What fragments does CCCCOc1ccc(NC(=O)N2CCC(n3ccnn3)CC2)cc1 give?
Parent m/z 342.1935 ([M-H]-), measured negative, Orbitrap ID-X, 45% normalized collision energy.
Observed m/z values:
- 30-100%: 68.0248 / 134.0240 / 241.1086 / 285.1224
- 5-30%: 118.0290 / 123.0919 / 172.0761 / 216.0903
